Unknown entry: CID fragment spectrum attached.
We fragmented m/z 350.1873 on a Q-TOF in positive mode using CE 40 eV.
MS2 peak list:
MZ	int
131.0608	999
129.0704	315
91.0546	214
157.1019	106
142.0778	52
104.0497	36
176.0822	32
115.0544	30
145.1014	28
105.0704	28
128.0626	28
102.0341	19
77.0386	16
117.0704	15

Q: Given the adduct [M+H]+, what is the neutral mass? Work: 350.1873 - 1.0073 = 349.1800 Da.
Accurate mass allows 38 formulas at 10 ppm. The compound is C21H23N3O2 (+2.9 ppm, 12 rings plus double bonds).
Fragment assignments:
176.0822 C9H10N3O+, loss of C12H14O
157.1019 C12H13+, loss of C9H11N3O2
142.0778 C11H10+, loss of C10H14N3O2
131.0608 C8H7N2+, loss of C13H17NO2
129.0704 C10H9+, loss of C11H15N3O2
104.0497 C7H6N+, loss of C14H18N2O2
91.0546 C7H7+, loss of C14H17N3O2
Observed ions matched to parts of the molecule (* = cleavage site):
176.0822 *NC(=O)CNc1ccc(C#N)cc1
131.0608 *CNc1ccc(C#N)cc1
104.0497 *c1ccc(C#N)cc1
All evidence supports C21H23N3O2 with the connectivity c1(C2(CNC(=O)CNc3ccc(C#N)cc3)CCOCC2)ccccc1.
